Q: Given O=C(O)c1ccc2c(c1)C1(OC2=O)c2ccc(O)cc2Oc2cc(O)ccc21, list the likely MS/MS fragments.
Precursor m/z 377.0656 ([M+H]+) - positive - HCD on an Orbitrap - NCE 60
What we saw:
mass:377.066, height:100, assignment:C21H13O7+
mass:333.076, height:45, assignment:C20H13O5+
mass:287.071, height:44, assignment:C19H11O3+
mass:331.060, height:39, assignment:C20H11O5+
mass:231.081, height:20
mass:315.065, height:17, assignment:C20H11O4+
mass:259.076, height:14, assignment:C18H11O2+
mass:289.086, height:11, assignment:C19H13O3+
mass:271.075, height:9, assignment:C19H11O2+
mass:286.063, height:9, assignment:C19H10O3+
mass:303.066, height:9, assignment:C19H11O4+
mass:203.085, height:8
mass:215.086, height:8
mass:258.067, height:7, assignment:C18H10O2+
mass:202.078, height:7
mass:275.071, height:7, assignment:C18H11O3+
mass:229.050, height:6, assignment:C13H9O4+
mass:349.071, height:6, assignment:C20H13O6+
mass:305.080, height:6, assignment:C19H13O4+
mass:285.055, height:5, assignment:C19H9O3+
